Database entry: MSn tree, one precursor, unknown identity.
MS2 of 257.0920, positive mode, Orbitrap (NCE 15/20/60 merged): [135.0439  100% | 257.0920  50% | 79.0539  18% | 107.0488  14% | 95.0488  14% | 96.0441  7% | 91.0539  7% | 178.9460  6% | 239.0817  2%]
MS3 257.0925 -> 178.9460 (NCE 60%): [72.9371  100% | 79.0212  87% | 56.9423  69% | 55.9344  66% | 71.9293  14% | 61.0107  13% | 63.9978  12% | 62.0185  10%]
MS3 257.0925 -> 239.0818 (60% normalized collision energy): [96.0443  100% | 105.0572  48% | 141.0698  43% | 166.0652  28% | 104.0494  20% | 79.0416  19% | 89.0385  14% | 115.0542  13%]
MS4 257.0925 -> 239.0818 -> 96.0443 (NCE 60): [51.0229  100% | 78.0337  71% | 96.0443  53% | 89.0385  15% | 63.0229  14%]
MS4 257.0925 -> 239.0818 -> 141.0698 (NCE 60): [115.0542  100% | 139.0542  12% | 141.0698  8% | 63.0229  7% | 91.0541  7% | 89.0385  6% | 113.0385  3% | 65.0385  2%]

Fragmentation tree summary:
C14H13N2O3+ -(H2O)-> C14H11N2O2+
{"adduct": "[M+H]+", "formula": "C14H12N2O3", "name": "3-{[(pyridin-2-yl)formamido]methyl}benzoic acid", "smiles": "O=C(O)c1cccc(CNC(=O)c2ccccn2)c1"}
